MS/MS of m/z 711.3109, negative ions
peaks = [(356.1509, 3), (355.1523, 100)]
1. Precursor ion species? [2M-H]-
2. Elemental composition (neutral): C17H20N6O3
3. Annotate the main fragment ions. 355.1523 C17H19N6O3-
4. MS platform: Bruker timsTOF Pro 2
5. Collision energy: 20 eV
6. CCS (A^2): 258.5
